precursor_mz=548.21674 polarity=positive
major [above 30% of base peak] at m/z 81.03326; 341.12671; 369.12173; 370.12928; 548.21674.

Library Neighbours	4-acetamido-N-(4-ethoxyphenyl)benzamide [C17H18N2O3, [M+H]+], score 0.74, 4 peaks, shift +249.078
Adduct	[M+Na]+
Candidate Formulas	C24H37ClN5O4P (+0.7 ppm), C21H35ClF3N7OS (+2.1 ppm), C31H31N3O5 (+2.2 ppm), C23H42Cl2N3O4P (-2.8 ppm), C27H41FNO2PS2 (-4.8 ppm); 157 CHNOPSFCl formulas within 5 ppm
Formula	C31H31N3O5
Class	Organoheterocyclic compounds > Diazanaphthalenes > Benzodiazines
Smiles	c1(C2Nc3ccccc3C(=O)N2Cc2ccco2)ccc(OC)c(COc2c(C)cc(NC(C)=O)cc2C)c1
Instrument	Orbitrap ID-X, MSn scans merged into one pseudo-MS2
Collision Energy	stepped or merged NCE 20/40/45/60
